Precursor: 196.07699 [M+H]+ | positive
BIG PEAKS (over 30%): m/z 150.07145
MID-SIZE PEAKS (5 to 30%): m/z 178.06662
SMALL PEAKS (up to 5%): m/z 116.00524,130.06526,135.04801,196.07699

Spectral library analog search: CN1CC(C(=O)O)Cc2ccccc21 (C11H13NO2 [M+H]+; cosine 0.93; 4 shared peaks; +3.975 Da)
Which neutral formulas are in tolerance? C10H10FNO2 (+0.8 ppm)
Determine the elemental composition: C10H10FNO2
Write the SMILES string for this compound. O=C(O)C1CNc2ccc(F)cc2C1
MS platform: Orbitrap ID-X
CE: NCE 30
